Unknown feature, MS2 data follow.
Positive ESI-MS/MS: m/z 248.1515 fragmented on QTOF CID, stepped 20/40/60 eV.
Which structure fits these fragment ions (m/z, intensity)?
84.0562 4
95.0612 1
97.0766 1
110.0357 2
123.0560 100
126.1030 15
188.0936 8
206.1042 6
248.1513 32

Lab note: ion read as [M+H]+, so M = 248.1515 - 1.0073 = 247.1442 Da.
Considering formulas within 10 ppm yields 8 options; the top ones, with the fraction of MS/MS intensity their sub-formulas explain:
C9H18FN5O2 -0.9 ppm, 94%
C10H22N3O2P -3.0 ppm, 26%
C12H17N5O +3.7 ppm, 100%
C11H22ClN3O -3.7 ppm, 25%
Preferred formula C12H17N5O -- +3.7 ppm, RDBE 7, strongest fragment support.
Annotated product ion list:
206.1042 C9H12N5O+, loss of propene (C3H6)
188.0936 C9H10N5+, loss of C3H8O
126.1030 C6H12N3+, loss of C6H6N2O
123.0560 C6H7N2O+, loss of C6H11N3
84.0562 C3H6N3+, loss of C9H12N2O
Which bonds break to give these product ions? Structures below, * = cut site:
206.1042 *n1nccc1NC(=O)c1n[nH]c(C)c1C
126.1030 *Nc1ccnn1CCC
123.0560 *C(=O)c1n[nH]c(C)c1C
84.0562 *Nc1ccnn1*
Solution: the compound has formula C12H17N5O and SMILES CCCn1nccc1NC(=O)c1n[nH]c(C)c1C.
